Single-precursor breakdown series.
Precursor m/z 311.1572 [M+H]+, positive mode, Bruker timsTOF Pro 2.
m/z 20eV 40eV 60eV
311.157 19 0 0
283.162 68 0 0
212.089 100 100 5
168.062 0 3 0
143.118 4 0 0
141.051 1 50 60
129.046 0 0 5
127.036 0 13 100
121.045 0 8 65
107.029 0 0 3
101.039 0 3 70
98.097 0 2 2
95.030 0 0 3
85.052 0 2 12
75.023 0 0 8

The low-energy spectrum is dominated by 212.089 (C11H12F2NO+), the high-energy spectrum by 127.036 (C7H5F2+).
{"fragments": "283.162 C15H21F2N2O+, 212.089 C11H12F2NO+, 141.051 C8H7F2+, 127.036 C7H5F2+, 121.045 C8H6F+, 101.039 C8H5+, 85.052 C4H7NO+", "formula": "C16H20F2N2O2", "smiles": "CC(C)C1C(=O)NCCN1C(=O)CCc1cc(F)ccc1F"}
